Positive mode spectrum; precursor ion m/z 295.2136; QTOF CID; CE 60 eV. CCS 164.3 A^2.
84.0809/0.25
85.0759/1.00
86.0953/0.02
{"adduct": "[M+H]+", "neutral_mass": "294.2056", "formula": "C15H26N4O2", "smiles": "O=C1CNCCN1CC(=O)N1CCC(CN2CCCC2)C1"}
